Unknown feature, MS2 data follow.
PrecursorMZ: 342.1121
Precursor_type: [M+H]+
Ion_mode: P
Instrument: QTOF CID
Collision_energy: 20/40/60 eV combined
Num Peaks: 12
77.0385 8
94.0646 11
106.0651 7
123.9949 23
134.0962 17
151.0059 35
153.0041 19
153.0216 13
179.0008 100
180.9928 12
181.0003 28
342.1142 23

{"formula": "C17H16ClN5O", "smiles": "C(=O)(Nc1ccccc1CCC)c1ccc(-n2cnnn2)cc1Cl", "name": "2-chloro-N-(2-propylphenyl)-4-(1H-1,2,3,4-tetrazol-1-yl)benzamide"}
